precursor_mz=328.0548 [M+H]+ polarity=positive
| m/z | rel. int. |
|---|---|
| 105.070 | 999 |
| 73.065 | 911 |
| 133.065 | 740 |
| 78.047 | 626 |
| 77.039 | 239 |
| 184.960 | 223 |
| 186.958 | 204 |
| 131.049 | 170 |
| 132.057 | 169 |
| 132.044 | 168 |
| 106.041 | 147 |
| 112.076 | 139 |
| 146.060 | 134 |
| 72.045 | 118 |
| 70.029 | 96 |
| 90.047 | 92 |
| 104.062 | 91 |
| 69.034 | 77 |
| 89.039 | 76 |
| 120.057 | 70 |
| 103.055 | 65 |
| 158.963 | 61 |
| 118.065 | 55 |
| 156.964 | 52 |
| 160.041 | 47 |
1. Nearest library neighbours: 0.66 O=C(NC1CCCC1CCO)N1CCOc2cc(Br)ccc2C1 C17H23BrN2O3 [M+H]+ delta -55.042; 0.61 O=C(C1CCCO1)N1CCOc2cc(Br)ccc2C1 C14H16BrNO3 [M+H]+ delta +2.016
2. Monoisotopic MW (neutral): 327.0470
3. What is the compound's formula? C14H18BrNO3
4. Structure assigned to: 1-(7-bromo-2,3,4,5-tetrahydro-1,4-benzoxazepin-4-yl)-2-methoxybutan-1-one
5. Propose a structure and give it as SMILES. CCC(OC)C(=O)N1CCOc2ccc(Br)cc2C1
6. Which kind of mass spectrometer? Bruker timsTOF Pro 2
7. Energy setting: 60 eV
8. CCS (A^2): 163.5
